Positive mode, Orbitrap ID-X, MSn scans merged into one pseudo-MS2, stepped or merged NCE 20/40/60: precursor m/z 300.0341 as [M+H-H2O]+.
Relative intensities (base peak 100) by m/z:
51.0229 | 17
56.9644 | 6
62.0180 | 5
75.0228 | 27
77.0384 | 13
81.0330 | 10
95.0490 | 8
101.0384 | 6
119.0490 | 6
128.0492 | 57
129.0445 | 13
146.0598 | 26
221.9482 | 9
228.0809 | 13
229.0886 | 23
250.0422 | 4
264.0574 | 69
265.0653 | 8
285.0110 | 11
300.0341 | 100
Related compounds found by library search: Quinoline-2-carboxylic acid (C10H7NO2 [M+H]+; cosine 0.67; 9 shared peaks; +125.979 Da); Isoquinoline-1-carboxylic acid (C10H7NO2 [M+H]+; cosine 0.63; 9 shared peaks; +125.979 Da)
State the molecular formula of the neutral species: C17H13Cl2NO
Give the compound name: 1-(3,4-dichlorophenyl)-2-(2-quinolinyl)ethanol
Top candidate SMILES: c1cccc2ccc(CC(O)c3ccc(Cl)c(Cl)c3)nc12
